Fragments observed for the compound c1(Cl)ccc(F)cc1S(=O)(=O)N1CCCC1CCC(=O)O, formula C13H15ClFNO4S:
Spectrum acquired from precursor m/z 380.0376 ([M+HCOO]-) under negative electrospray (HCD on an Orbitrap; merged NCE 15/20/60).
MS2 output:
30-100%: 334.0321
5-30%: 290.0421 / 144.0014 / 64.9697 / 207.9633 / 63.9619
0-5%: 333.9857
